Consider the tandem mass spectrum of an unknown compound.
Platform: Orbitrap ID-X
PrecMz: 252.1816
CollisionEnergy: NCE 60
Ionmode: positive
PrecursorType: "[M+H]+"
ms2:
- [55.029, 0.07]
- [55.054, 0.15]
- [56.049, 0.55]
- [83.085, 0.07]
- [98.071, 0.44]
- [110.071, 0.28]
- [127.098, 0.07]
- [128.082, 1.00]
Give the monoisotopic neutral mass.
251.1746
Which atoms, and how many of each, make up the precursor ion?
C12H22N5O+
Annotated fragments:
127.098 C5H11N4+; 110.071 C5H8N3+; 98.071 C4H8N3+; 56.049 C3H6N+; 55.054 C4H7+
Formula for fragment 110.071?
C5H8N3+
Give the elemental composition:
C12H21N5O
Hydrogen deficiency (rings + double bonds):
5
Give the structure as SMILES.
CCc1n[nH]c(CNC(=O)NC2(C)CCCC2)n1
